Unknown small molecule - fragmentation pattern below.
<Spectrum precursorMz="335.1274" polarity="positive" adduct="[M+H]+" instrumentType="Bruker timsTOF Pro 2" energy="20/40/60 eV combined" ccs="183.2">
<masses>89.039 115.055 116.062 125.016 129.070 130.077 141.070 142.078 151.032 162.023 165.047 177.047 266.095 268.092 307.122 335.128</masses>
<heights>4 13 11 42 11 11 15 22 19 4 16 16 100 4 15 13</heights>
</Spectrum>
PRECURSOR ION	C16H20ClN4O2+
FRAGMENTS	266.095 C14H17ClNO2+; 177.047 C11H10Cl+; 165.047 C10H10Cl+; 151.032 C9H8Cl+; 142.078 C11H10+; 141.070 C11H9+; 125.016 C7H6Cl+; 115.055 C9H7+
DIAGNOSTIC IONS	125.016 = chlorobenzyl
FORMULA	C16H19ClN4O2
SMILES	n1ccn(CCC(=O)N2CC(CO)C(c3ccc(Cl)cc3)C2)n1
